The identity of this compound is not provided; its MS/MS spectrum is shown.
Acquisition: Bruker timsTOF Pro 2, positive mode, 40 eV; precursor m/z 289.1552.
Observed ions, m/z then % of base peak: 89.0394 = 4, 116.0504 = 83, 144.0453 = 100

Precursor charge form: [M+H]+. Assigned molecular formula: C16H20N2O3. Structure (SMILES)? C(C(=O)OC)N(CC(C)C)C(=O)c1cccc2cc[nH]c12.
